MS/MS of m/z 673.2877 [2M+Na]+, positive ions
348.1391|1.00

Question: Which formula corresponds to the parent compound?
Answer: C17H21F2NO3
Question: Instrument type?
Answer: Bruker timsTOF Pro 2
Question: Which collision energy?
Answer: 20/40/60 eV combined
Question: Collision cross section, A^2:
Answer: 260.0
